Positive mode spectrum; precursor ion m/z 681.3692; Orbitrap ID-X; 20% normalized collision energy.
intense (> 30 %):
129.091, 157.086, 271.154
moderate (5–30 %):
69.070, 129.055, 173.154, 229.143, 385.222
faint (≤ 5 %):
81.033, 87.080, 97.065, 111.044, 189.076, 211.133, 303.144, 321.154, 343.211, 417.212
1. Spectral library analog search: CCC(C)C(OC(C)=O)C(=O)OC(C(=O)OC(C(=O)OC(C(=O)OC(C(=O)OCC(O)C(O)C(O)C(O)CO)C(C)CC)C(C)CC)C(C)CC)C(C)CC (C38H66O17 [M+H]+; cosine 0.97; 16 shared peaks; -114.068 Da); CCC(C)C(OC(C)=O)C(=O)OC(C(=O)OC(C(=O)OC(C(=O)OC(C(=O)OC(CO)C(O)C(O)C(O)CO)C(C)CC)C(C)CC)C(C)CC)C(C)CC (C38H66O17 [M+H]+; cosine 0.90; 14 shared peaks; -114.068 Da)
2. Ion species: [M+H]+
3. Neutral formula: C32H56O15
4. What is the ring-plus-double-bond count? 5
5. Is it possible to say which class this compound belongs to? Depsipeptides
6. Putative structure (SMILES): CCC(C)C(OC(C)=O)C(=O)OC(C(=O)OC(C(=O)OC(C(=O)OCC(O)C(O)C(O)C(O)CO)C(C)CC)C(C)CC)C(C)CC
